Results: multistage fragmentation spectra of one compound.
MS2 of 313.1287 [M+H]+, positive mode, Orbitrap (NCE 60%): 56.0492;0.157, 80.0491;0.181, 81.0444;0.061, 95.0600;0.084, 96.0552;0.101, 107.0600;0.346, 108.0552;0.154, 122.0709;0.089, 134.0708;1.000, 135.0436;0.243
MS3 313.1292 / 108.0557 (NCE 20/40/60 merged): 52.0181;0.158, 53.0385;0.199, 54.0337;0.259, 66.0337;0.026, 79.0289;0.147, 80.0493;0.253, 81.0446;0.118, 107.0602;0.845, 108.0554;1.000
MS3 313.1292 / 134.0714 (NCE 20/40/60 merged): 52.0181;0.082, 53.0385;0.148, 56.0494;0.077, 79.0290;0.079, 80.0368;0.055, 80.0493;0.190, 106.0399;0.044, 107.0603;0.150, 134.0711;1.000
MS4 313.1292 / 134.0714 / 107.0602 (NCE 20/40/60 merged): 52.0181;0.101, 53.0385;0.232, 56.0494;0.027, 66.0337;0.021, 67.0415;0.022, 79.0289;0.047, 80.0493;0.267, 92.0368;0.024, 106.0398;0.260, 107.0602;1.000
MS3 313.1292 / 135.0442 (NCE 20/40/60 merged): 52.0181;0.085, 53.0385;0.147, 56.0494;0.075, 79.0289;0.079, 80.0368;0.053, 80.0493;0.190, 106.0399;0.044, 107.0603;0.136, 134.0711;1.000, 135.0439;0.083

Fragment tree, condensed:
C16H17N4O3+, minus C11H11NO3 gives C5H6N3+
C16H17N4O3+, minus C9H9NO3 gives C7H8N3+, minus CHN gives C6H7N2+
C16H17N4O3+, minus C8H10N4O gives C8H7O2+
- Identify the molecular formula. C16H16N4O3
- Compound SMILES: O=C(Cc1ccc2c(c1)OCO2)N1CC(Nc2ccncn2)C1
